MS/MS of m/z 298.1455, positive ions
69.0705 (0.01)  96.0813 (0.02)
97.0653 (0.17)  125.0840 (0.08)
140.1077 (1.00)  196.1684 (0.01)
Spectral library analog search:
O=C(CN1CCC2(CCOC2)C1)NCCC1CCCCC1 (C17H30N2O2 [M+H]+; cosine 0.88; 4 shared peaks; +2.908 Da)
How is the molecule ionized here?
[M+Na]+
Give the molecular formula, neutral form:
C13H25NO3S
What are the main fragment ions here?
140.1077 C8H14NO+, 125.0840 C7H11NO+, 97.0653 C6H9O+
From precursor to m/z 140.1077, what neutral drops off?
C5H11NaO2S
RDB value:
2
Molecular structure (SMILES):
CC1(C)CC1C(=O)N(CCS(C)(=O)=O)C(C)(C)C
Instrument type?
Bruker timsTOF Pro 2
Which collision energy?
40 eV
CCS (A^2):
168.5
